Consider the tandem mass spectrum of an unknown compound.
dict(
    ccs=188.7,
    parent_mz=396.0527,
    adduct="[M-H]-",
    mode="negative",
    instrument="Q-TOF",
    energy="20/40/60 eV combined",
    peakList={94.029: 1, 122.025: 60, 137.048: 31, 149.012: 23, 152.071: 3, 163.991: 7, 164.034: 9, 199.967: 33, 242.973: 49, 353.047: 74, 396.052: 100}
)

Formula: C17H17Cl2N3O4
Smiles: COc1ccc(OC)c(NC(=O)CNc2cc(C(N)=O)c(Cl)cc2Cl)c1
